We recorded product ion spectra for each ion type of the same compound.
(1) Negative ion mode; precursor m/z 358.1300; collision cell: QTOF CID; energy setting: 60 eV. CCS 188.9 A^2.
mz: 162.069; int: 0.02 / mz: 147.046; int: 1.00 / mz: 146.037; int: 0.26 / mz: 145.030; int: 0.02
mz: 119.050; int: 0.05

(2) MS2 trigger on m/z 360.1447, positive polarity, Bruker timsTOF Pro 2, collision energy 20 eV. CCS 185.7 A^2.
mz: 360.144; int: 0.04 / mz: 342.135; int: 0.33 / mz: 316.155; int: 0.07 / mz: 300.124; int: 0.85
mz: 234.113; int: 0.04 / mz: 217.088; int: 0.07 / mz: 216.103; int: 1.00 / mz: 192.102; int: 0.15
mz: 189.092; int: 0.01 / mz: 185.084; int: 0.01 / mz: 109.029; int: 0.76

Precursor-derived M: 359.1373 from 358.1300 as [M-H]-, 359.1374 from 360.1447 as [M+H]+.
FORMULA: C19H21NO6
FRAGMENTS: from the [M+H]+ precursor, 342.135 C19H20NO5+, 300.124 C17H18NO4+, 216.103 C13H14NO2+, 192.102 C11H14NO2+, 109.029 C6H5O2+
SMILES: COc1cc2c(cc1OC)C(CC(=O)O)N(C(=O)c1ccoc1C)CC2
